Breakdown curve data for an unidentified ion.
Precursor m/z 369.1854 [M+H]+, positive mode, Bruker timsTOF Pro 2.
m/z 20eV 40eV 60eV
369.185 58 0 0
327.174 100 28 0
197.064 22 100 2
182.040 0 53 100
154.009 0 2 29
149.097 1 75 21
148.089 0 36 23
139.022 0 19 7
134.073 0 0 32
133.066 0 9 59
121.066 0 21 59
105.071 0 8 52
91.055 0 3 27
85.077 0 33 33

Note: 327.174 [C16H27N2O3S+] is the top peak at low CE, replaced by 182.040 [C9H10O2S+] once the energy is high.
{"fragments": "327.174 C16H27N2O3S+, 197.064 C10H13O2S+, 182.040 C9H10O2S+, 154.009 C7H6O2S+, 149.097 C10H13O+, 148.089 C10H12O+, 139.022 C7H7OS+, 121.066 C8H9O+", "formula": "C18H28N2O4S", "smiles": "CCOc1ccc(C(C)(C)C)cc1S(=O)(=O)N1CCN(C(C)=O)CC1"}
